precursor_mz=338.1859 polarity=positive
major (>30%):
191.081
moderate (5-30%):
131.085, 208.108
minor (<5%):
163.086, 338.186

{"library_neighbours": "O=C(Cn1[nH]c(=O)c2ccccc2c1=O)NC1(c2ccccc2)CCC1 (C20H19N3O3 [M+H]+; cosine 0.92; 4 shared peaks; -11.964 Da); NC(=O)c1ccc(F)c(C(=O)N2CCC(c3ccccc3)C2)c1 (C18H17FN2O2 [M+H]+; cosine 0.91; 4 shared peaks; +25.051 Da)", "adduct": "[M+H]+", "neutral_mass": "337.1790", "formula": "C20H23N3O2", "fragments": "208.108 C10H14N3O2+; 191.081 C10H11N2O2+; 163.086 C9H11N2O+; 131.085 C10H11+", "smiles": "CC(C(=O)NC1CCCc2ccccc21)n1nc2c(cc1=O)CCC2", "instrument": "Orbitrap ID-X", "collision_energy": "NCE 15%"}
